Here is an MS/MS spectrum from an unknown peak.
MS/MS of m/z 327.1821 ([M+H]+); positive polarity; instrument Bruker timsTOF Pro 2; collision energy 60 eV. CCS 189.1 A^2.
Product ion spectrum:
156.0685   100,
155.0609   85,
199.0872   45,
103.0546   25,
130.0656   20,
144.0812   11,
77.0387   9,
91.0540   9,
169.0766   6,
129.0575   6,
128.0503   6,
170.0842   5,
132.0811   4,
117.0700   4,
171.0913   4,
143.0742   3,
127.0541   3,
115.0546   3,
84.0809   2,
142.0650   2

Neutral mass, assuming [M+H]+: 327.1821 - 1.0073 = 326.1748 Da.
Mass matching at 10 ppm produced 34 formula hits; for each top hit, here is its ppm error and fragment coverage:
C11H22N10S -0.4 ppm, 61%
C18H22N4O2 +1.7 ppm, 100%
C11H19FN10O +6.4 ppm, 74%
C16H21F3N4 +9.2 ppm, 61%
C14H18N10 +9.9 ppm, 87%
Chosen: C18H22N4O2. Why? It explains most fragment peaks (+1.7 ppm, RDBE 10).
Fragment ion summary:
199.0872 C12H11N2O+, loss of C6H12N2O
170.0842 C11H10N2+, loss of C7H13N2O2
169.0766 C11H9N2+, loss of C7H14N2O2
156.0685 C10H8N2+, loss of C8H15N2O2
155.0609 C10H7N2+, loss of C8H16N2O2
91.0540 C7H7+, loss of C11H16N4O2
77.0387 C6H5+, loss of C12H18N4O2; phenyl
Fragments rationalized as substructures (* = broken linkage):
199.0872 *C(=O)c1cc(C)n(-c2ccc(C)cc2)n1
170.0842 *c1cc(C)n(-c2ccc(C)cc2)n1
169.0766 *c1cc(C)n(-c2ccc(C)cc2)n1
91.0540 *c1ccc(C)cc1
Hence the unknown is Cc1ccc(-n2nc(C(=O)NC3CCC(=O)N(C)C3)cc2C)cc1, corresponding to C18H22N4O2.
